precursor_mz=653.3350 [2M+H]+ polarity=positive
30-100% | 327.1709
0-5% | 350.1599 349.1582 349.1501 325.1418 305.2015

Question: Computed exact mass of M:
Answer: 326.1630
Question: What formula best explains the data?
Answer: C19H22N2O3
Question: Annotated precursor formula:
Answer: C38H45N4O6+
Question: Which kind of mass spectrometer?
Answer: Bruker timsTOF Pro 2
Question: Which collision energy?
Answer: 20 eV
Question: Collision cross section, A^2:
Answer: 257.4
